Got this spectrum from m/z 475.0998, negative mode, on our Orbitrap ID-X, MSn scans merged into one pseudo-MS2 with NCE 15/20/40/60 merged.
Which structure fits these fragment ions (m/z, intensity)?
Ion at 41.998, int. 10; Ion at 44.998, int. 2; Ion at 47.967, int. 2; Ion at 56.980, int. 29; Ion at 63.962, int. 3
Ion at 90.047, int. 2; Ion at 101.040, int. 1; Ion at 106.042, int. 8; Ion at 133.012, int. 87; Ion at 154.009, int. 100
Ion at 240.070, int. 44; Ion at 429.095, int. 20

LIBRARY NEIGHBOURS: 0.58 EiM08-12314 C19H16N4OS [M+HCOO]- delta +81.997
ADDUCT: [M+HCOO]-
FORMULA: C21H22N2O4S2
FRAGMENTS: 240.070 C11H14NO3S-, 154.009 C7H6O2S-, 133.012 C8H5S-
NAME: N-{2-[4-(morpholin-4-ylsulfonyl)phenyl]ethyl}-1-benzothiophene-2-carboxamide
SMILES: O=C(NCCc1ccc(S(=O)(=O)N2CCOCC2)cc1)c1cc2ccccc2s1
